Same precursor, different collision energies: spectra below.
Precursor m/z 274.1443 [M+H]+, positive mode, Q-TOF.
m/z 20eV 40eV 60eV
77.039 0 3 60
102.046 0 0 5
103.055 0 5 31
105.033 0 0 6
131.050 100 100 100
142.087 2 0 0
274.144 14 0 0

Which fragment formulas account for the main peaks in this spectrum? 131.050 C9H7O+, 103.055 C8H7+, 77.039 C6H5+
Identify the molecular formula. C16H19NO3
Suggested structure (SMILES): CC1(C(=O)O)CCN(Cc2cc3ccccc3o2)CC1
